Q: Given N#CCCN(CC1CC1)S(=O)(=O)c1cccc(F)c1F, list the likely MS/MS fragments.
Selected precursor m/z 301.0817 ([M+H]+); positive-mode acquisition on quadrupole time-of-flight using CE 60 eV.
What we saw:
Peak m/z	Abund
63.0231	5
77.0379	4
79.0542	3
80.0501	5
81.0574	3
81.0699	5
91.0545	6
93.0576	6
94.0646	7
96.0811	5
106.0654	15
108.0807	6
113.0199	100
141.0263	17
176.9818	4
CCS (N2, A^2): 160.7
